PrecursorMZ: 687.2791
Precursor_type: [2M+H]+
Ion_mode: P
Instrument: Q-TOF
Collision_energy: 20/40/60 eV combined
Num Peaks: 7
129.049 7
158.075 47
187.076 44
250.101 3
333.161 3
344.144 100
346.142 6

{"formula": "C18H21N3O2S", "smiles": "CC(C)c1nnc(CNC(=O)C2CC23CCOc2ccccc23)s1"}
